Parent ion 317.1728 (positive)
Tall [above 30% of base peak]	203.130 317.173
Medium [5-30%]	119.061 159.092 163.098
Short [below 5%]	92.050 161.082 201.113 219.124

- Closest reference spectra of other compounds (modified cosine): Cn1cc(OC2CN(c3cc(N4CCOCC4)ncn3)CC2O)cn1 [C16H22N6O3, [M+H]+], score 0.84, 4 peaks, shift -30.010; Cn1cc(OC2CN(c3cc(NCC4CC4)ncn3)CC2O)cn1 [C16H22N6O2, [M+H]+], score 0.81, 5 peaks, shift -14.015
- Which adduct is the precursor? [M+H]+
- Calc. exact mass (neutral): 316.1648
- Possible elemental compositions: C15H20N6O2 (+2.4 ppm), C11H25FN2O7 (+3.0 ppm), C12H24ClF3N4 (+4.3 ppm), C23H21F (+8.8 ppm), C10H18F2N10 (-9.1 ppm); 33 CHNOPSFCl formulas within 10 ppm
- What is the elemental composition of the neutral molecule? C15H20N6O2
- For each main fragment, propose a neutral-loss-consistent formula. 203.130 C11H15N4+, 163.098 C8H11N4+, 119.061 C7H7N2+
- Enter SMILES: Cn1cc(OC2CN(c3cc(NC4CC4)ncn3)CC2O)cn1
- Which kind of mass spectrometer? Bruker timsTOF Pro 2
- CE: 20/40/60 eV combined
- Collision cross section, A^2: 182.6
